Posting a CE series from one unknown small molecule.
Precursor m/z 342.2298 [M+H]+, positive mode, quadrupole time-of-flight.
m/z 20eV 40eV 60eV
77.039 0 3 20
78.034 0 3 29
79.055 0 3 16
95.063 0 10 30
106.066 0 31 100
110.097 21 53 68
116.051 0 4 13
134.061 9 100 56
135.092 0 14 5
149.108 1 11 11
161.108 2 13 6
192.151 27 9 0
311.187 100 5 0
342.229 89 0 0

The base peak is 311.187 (C18H23N4O+) when the collision energy is low and 106.066 (C7H8N+) when it is high.
1. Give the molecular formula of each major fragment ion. 311.187 C18H23N4O+; 192.151 C11H18N3+; 161.108 C10H13N2+; 149.108 C9H13N2+; 135.092 C8H11N2+; 134.061 C8H8NO+; 116.051 C8H6N+; 110.097 C7H12N+
2. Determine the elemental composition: C19H27N5O
3. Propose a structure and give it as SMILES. CCc1cnccc1C(=O)NCC1CCCN(C)C1c1ccnn1C
4. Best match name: 3-ethyl-N-{[(2R,3S)-1-methyl-2-(1-methyl-1H-pyrazol-5-yl)piperidin-3-yl]methyl}pyridine-4-carboxamide
